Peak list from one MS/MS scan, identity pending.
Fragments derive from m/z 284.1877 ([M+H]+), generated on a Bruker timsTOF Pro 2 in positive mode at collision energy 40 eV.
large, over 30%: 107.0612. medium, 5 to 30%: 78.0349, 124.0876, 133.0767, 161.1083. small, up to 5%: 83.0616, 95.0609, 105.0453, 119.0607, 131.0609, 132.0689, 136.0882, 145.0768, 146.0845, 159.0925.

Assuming [M+H]+, what neutral mass results? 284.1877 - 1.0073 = 283.1804 Da.
11 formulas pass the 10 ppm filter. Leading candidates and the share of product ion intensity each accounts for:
C13H22FN5O -1.5 ppm, 90%
C16H21N5 +2.6 ppm, 94%
C13H25N5S -9.3 ppm, 90%
Fragment-based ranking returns C16H21N5; error = +2.6 ppm, RDBE = 9.
What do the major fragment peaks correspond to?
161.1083 C10H13N2+, loss of C6H9N3
159.0925 C10H11N2+, loss of C6H11N3
146.0845 C9H10N2+, loss of C7H12N3
133.0767 C8H9N2+, loss of C8H13N3
124.0876 C6H10N3+, loss of C10H12N2
107.0612 C6H7N2+, loss of C10H15N3
78.0349 C5H4N+, loss of C11H18N4
Observed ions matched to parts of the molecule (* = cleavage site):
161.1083 *C1CCN(c2ccccn2)CC1
159.0925 *C1CCN(c2ccccn2)CC1
146.0845 *CCN(CC*)c1ccccn1
124.0876 *Nc1cc(C)nc(C)n1
Taken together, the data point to Cc1cc(NC2CCN(c3ccccn3)CC2)nc(C)n1 (C16H21N5).
